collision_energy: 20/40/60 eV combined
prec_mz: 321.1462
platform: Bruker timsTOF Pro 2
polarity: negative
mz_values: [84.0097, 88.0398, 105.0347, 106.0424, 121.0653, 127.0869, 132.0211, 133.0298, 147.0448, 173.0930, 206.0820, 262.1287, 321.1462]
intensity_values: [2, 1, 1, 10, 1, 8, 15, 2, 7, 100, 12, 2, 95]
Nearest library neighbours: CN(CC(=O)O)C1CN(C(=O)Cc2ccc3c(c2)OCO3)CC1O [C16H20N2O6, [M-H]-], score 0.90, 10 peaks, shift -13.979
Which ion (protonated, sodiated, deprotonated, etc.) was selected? [M-H]-
Q: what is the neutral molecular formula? C16H22N2O5
Product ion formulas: 206.0820 C11H12NO3-, 173.0930 C7H13N2O3-, 132.0211 C8H4O2-, 127.0869 C6H11N2O-, 106.0424 C7H6O-
Substructure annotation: carboxylic acid, amide, alcohol, methoxy, tertiary amine, benzene ring, pyrrolidine
Top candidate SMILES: COc1ccc(CC(=O)N2CC(O)C(N(C)CC(=O)O)C2)cc1
